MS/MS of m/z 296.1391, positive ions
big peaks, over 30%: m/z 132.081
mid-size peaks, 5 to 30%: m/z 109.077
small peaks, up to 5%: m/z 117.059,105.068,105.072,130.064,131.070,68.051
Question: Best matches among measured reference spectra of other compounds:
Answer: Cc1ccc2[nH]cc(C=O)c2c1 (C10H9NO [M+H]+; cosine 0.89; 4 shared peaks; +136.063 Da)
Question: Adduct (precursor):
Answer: [M+H-NH3]+
Question: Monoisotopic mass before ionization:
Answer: 312.1586
Question: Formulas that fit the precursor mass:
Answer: C17H20N4O2 (-0.8 ppm), C9H24N6O4S (+1.3 ppm), C11H22F2N4O4 (-8.1 ppm); 30 CHNOPSFCl formulas within 10 ppm
Question: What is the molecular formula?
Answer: C17H20N4O2
Question: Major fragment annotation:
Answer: 132.081 C9H10N+; 117.059 C8H7N+; 109.077 C6H9N2+
Question: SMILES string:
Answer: Cc1n[nH]c(C)c1CC(=O)N1CCc2ccccc2C1C(N)=O
Question: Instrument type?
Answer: Bruker timsTOF Pro 2
Question: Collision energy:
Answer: 40 eV
Question: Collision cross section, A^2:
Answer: 165.8
